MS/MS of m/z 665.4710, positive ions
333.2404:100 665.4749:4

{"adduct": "[2M+H]+", "neutral_mass": "332.2325", "formula": "C17H28N6O", "fragments": "333.2404 C17H29N6O+", "instrument": "Bruker timsTOF Pro 2", "collision_energy": "20 eV", "ccs": "257.4"}
